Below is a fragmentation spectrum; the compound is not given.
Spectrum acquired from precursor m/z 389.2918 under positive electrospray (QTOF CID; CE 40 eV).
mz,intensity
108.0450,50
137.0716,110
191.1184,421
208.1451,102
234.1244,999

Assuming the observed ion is [M+H]+, M is 389.2918 - 1.0073 = 388.2845 Da.
Elemental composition C22H36N4O2 (+1.8 ppm, RDBE 7), picked from 18 formulas within 10 ppm.
Candidate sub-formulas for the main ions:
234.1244 C12H16N3O2+, loss of C10H21N
208.1451 C11H18N3O+, loss of C11H19NO
191.1184 C11H15N2O+, loss of C11H22N2O
137.0716 C7H9N2O+, loss of C15H28N2O
108.0450 C6H6NO+, loss of C16H31N3O
Putative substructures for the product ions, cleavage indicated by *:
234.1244 *Oc1cccc(CN2CCC(NC(*)=O)CC2)n1
208.1451 *NC1CCN(Cc2cccc(O*)n2)CC1
137.0716 *CN1CCC(NC(*)=O)CC1
108.0450 *Cc1cccc(O*)n1
It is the C22H36N4O2 compound drawn as CC(C)(C)Oc1cccc(CN2CCC(NC(=O)NC3CCCCC3)CC2)n1.
